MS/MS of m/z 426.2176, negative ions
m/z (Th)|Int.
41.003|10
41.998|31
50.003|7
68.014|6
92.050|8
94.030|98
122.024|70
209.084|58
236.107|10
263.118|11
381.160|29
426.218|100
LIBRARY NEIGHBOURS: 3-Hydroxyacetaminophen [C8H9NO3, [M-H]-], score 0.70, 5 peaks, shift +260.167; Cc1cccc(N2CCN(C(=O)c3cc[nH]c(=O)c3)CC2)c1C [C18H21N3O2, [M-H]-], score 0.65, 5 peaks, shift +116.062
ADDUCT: [M-H]-
FORMULA: C27H29N3O2
FRAGMENTS: 381.160 C25H21N2O2-, 263.118 C17H15N2O-, 236.107 C16H14NO-, 209.084 C14H11NO-, 92.050 C6H6N-, 50.003 C3N-, 41.998 CNO-, 41.003 C2HO-
DIAGNOSTIC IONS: 41.998 = cyanate
CLASS: Anilides
SMILES: c1cc(NC(=O)c2ccccc2C)ccc1C(=O)N1CCCC(N(C)C)c2ccccc21
NAME: Mozavaptan
INSTRUMENT: Orbitrap ID-X, MSn scans merged into one pseudo-MS2
COLLISION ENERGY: NCE 20/40/45/60 merged
